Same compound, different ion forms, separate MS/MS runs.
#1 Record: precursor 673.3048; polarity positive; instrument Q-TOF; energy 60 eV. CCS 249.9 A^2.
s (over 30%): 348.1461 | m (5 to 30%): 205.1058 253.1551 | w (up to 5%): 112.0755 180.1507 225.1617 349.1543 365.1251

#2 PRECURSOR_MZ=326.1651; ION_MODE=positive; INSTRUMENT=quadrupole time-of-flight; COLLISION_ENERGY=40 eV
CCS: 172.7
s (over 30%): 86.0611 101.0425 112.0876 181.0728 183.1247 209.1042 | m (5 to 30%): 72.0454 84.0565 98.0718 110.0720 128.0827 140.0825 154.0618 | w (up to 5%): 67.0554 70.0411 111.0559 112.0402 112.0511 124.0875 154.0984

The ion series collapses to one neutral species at 325.1578 from 673.3048 as [2M+Na]+, 325.1578 from 326.1651 as [M+H]+.
What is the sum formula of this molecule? C14H23N5O2S
Identify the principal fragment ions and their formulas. from the [M+H]+ precursor, 209.1042 C9H13N4O2+, 183.1247 C8H15N4O+, 181.0728 C7H9N4O2+, 112.0876 C5H10N3+, 101.0425 C5H9S+
Structure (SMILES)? CCn1cnnc1C1CN(C(=O)NCC2CCCS2)CCO1
Molecule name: 2-(4-ethyl-4H-1,2,4-triazol-3-yl)-N-[(thiolan-2-yl)methyl]morpholine-4-carboxamide
